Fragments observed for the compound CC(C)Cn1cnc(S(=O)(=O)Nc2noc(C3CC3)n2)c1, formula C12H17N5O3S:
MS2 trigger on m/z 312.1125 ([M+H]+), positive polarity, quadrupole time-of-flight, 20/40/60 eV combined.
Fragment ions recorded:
84.081,4|96.081,2|123.093,2 (C7H11N2+)|130.992,6 (C3H3N2O2S+)|187.055,100 (C7H11N2O2S+)|
189.051,6|205.065,3|312.113,36 (C12H18N5O3S+)
CCS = 174.5
